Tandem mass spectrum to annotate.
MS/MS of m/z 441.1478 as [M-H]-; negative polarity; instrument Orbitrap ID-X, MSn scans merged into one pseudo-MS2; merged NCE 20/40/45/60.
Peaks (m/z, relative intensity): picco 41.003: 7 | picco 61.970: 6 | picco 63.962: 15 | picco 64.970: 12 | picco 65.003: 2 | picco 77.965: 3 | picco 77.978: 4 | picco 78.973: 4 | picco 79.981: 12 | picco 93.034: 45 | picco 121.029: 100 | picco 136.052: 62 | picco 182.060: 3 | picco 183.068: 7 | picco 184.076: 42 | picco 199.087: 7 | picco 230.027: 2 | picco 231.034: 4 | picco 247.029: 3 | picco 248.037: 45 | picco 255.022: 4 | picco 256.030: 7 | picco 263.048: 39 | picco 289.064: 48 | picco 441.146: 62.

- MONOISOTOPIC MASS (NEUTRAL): 442.1562
- What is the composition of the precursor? C23H25N2O5S-
- What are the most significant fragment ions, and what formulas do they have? 136.052 C8H8O2-, 121.029 C7H5O2-, 93.034 C6H5O-
- Can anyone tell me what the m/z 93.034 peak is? C6H5O-
- Which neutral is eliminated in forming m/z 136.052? C15H17N2O3S
- Which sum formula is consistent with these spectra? C23H26N2O5S
- Rings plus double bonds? 12
- Functional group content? methoxy; sulfonamide; benzene ring; pyridine
- Annotation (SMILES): c1c(S(=O)(=O)NC(C)Cc2ccc(OC)c(OC)c2)cc2c(C)cc(=O)n3c2c1CC3
